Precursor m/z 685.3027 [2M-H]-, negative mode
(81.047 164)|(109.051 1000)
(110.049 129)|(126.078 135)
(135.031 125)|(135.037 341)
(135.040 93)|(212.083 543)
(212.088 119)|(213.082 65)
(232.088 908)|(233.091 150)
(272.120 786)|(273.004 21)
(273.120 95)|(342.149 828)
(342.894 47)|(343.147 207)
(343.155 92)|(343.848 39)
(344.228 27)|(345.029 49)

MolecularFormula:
C16H18FN7O
Major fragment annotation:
272.120 C15H15FN3O-, 212.083 C12H10N3O-, 135.037 C7H4FN2-, 135.031 C5H3N4O-, 126.078 C4H8N5-, 109.051 C4H5N4-
Translate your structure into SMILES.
C(#N)c1ccc(N2CCC(C(=O)NC(C)(C)c3nnn[nH]3)C2)c(F)c1
Instrument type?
Bruker timsTOF Pro 2
Collision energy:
60 eV
CCS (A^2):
262.8
